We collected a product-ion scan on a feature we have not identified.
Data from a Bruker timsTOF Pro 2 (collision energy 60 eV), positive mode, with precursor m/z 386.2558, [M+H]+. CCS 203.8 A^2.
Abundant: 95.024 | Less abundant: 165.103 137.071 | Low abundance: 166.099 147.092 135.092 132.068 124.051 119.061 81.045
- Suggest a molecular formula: C21H31N5O2
- Substructure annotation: amide; pyrazole
- Canonical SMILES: CCCn1nccc1C(=O)N1CC2(CCOCC2)C1c1cnn(C(C)(C)C)c1
